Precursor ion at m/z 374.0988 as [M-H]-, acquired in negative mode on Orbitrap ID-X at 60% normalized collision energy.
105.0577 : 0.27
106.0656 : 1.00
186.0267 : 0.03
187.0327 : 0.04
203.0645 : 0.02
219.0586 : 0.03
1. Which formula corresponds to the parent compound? C18H21N3O2S2
2. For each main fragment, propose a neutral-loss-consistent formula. 187.0327 C10H7N2S-, 106.0656 C7H8N-, 105.0577 C7H7N-
3. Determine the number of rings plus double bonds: 10
4. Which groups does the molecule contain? aniline nitrogen; sulfonamide; benzene ring; thiophene; pyrazole
5. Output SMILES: Cc1cccc(NS(=O)(=O)c2c(C)sc(C)c2-c2n[nH]c(C)c2C)c1
6. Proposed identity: 4-(3,4-DIMETHYL-1H-PYRAZOL-5-YL)-2,5-DIMETHYL-N-(3-METHYLPHENYL)THIOPHENE-3-SULFONAMIDE
